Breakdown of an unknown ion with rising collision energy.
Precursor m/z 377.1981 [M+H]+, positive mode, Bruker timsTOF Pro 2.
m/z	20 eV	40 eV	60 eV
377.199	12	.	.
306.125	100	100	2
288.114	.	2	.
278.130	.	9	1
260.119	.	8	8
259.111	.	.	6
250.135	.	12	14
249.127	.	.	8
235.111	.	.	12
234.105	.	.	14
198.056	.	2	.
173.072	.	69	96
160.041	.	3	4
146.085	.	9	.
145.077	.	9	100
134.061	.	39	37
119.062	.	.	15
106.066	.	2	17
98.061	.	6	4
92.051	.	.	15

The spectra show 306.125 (C18H16N3O2+) as the strongest signal at low energy, with 145.077 (C9H9N2+) taking its place at high energy.
1. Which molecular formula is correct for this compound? C22H24N4O2
2. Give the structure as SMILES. Cc1cc(C(=O)N2CCCC2)ccc1NCc1cc(=O)n2cccc(C)c2n1
